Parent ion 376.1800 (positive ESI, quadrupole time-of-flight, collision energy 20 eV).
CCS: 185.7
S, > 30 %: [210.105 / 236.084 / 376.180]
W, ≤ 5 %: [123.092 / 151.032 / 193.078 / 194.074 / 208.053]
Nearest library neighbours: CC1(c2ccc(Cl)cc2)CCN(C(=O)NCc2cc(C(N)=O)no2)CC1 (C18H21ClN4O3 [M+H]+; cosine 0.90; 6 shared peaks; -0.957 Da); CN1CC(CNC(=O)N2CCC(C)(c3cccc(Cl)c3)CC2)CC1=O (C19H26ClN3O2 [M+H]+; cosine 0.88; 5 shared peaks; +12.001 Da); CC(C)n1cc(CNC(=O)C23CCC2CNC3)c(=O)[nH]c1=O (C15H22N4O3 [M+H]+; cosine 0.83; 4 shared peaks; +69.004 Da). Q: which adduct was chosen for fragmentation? [M+H]+. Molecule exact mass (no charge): 375.1714. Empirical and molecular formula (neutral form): C20H26ClN3O2. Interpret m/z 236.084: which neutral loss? C7H12N2O. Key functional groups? urea, benzene ring, piperidine, aryl chloride. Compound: 4-(4-chlorophenyl)-N-[2-(3,5-dimethyl-1,2-oxazol-4-yl)ethyl]-4-methylpiperidine-1-carboxamide. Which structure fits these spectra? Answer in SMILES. Cc1noc(C)c1CCNC(=O)N1CCC(C)(c2ccc(Cl)cc2)CC1.
